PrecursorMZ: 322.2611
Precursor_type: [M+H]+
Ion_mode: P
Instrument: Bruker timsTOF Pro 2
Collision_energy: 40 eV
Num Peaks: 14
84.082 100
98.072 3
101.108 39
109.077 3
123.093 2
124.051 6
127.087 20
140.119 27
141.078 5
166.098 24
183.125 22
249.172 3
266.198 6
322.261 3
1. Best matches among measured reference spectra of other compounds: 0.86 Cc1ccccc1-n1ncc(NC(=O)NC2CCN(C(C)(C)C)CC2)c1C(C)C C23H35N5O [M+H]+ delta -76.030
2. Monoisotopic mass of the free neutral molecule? 321.2529
3. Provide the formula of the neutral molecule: C17H31N5O
4. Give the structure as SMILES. CC(C)c1nn(C)cc1NC(=O)NC1CCN(C(C)(C)C)CC1
